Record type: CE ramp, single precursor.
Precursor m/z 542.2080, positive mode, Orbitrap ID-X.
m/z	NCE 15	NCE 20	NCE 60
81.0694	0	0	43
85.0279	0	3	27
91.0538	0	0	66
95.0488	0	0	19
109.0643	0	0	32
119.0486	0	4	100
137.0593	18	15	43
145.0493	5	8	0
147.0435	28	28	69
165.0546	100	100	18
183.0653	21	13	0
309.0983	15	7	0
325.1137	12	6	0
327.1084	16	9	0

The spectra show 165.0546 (C9H9O3+) as the strongest signal at low energy, with 119.0486 (C8H7O+) taking its place at high energy.
ADDUCT: [M+NH4]+
FRAGMENTS: 327.1084 C15H19O8+; 325.1137 C12H21O10+; 183.0653 C9H11O4+; 165.0546 C9H9O3+; 147.0435 C9H7O2+; 137.0593 C8H9O2+; 119.0486 C8H7O+; 109.0643 C7H9O+
FORMULA: C21H32O15
SMILES: O1C(CO)C(O)C(O)C(O)C1OCC1OC(OC2OC=CC3C(O)C4OC4(CO)C23)C(O)C(O)C1O
NAME: Rehmannioside A
REPORTED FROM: Rehmannia glutinosa
